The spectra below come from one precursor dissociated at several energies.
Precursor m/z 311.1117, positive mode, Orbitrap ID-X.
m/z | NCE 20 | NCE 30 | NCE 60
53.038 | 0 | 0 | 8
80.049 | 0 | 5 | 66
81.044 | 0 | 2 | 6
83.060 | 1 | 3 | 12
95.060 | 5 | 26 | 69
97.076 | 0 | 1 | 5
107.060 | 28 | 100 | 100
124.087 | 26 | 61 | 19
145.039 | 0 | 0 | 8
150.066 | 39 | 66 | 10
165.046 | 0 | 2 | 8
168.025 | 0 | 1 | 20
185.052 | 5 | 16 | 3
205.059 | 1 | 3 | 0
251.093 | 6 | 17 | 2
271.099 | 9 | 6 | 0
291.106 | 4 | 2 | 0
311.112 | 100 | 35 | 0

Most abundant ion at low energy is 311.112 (C14H14F3N4O+); at high energy it is 107.060 (C6H7N2+).
Q: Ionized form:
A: [M+H]+
Q: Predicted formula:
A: C14H13F3N4O
Q: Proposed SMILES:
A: O=C(Nc1ccccc1C(F)(F)F)N1CCc2nc[nH]c2C1
Q: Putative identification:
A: N-[2-(TRIFLUOROMETHYL)PHENYL]-1H,4H,5H,6H,7H-IMIDAZO[4,5-C]PYRIDINE-5-CARBOXAMIDE
